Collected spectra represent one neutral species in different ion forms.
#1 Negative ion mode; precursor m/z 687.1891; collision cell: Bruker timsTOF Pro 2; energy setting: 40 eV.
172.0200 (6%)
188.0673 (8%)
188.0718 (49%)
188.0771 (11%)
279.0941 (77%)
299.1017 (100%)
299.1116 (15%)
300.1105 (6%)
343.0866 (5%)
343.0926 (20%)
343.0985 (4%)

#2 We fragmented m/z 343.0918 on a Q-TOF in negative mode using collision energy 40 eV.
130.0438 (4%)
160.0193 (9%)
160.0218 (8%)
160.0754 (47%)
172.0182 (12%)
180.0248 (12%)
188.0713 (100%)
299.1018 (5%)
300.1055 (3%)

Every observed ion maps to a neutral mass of 344.0982 from 687.1891 as [2M-H]-; 344.0991 from 343.0918 as [M-H]-.
Deduce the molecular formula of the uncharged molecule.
C15H15F3N2O4
Fragment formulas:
from the [M-H]- precursor, 299.1018 C14H14F3N2O2-; 188.0713 C11H10NO2-; 160.0754 C10H10NO-; 160.0218 C6H4F2NO2-
Assigned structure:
O=C(O)Cc1cccc(NC(=O)C2CC(=O)N(CC(F)(F)F)C2)c1
Best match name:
2-{3-[5-oxo-1-(2,2,2-trifluoroethyl)pyrrolidine-3-amido]phenyl}acetic acid
